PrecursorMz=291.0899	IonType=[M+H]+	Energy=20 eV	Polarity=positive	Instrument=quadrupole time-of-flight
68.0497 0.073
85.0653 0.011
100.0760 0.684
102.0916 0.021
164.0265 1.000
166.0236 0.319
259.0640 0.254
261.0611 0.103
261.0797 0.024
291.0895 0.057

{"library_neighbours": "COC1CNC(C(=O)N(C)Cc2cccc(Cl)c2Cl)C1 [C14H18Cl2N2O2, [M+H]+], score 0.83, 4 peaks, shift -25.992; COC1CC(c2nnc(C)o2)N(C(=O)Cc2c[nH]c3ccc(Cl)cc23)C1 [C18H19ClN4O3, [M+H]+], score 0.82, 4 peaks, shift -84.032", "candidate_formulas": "C15H15ClN2O2 (+1.4 ppm), C10H20F2O3S2 (+1.5 ppm), C9H16F2O8 (+4.5 ppm), C21H10N2 (-6.1 ppm), C8H20ClN2O5P (+9.6 ppm); 52 CHNOPSFCl formulas within 10 ppm", "formula": "C15H15ClN2O2", "precursor_ion": "C15H16ClN2O2+", "fragments": "259.0640 C14H12ClN2O+, 164.0265 C9H7ClN+, 100.0760 C5H10NO+, 68.0497 C4H6N+", "smiles": "C#CC(COC)NC(=O)Cc1c[nH]c2cccc(Cl)c12", "name": "2-(4-chloro-1H-indol-3-yl)-N-(1-methoxybut-3-yn-2-yl)acetamide"}
